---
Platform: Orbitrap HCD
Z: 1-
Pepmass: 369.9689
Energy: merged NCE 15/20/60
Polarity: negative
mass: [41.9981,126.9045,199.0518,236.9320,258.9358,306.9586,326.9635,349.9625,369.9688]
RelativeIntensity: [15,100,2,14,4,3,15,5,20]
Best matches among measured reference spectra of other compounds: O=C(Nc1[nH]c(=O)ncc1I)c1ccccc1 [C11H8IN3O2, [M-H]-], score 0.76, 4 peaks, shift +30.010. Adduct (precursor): [M-H]-. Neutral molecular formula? C9H11FIN3O4. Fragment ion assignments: 326.9635 C8H9FIN2O3-; 126.9045 I-; 41.9981 CNO-. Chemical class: Nucleosides, nucleotides, and analogues > Pyrimidine nucleosides > Pyrimidine 2-deoxyribonucleosides. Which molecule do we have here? Fiacitabine. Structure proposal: Nc1nc(=O)n(C2OC(CO)C(O)C2F)cc1I.
